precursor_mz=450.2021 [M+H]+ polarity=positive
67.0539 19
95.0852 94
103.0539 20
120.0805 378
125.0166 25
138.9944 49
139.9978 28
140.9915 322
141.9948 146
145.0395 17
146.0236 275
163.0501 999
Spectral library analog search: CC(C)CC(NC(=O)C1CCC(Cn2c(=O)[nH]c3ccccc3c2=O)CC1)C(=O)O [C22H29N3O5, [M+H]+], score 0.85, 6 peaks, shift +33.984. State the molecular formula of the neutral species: C25H27N3O5. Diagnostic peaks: 120.0805 = phenylalanine immonium. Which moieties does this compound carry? carboxylic acid, amide, benzene ring, pyrimidine. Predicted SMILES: O=C(NC(Cc1ccccc1)C(=O)O)C1CCC(Cn2c(=O)[nH]c3ccccc3c2=O)CC1. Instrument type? Orbitrap ID-X. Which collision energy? NCE 60.
